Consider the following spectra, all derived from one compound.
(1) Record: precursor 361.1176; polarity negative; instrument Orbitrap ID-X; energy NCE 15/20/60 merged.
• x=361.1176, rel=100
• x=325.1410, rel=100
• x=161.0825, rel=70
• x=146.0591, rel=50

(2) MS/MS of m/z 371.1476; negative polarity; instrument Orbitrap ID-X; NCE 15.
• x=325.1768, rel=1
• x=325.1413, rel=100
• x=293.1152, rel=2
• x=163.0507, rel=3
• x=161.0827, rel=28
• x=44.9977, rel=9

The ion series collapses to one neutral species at 326.1482 from 361.1176 as [M+Cl]-, 326.1494 from 371.1476 as [M+HCOO]-.
Formula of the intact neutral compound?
C16H18N6O2
Annotate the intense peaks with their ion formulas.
from the [M+HCOO]- precursor, 325.1413 C16H17N6O2-, 161.0827 C8H9N4-
Best-matching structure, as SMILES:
COc1ncccc1CNC(=O)Nc1cnc2c(c1)c(C)nn2C
